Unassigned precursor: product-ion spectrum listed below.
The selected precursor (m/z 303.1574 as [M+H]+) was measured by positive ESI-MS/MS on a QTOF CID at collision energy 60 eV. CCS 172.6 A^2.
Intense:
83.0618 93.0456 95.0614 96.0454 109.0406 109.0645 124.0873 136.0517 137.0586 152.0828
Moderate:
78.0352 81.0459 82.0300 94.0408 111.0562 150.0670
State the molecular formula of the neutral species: C14H18N6O2. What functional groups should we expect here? methoxy, piperazine, pyrimidine. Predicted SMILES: COc1ccnc(N2CCN(c3nccc(OC)n3)CC2)n1.
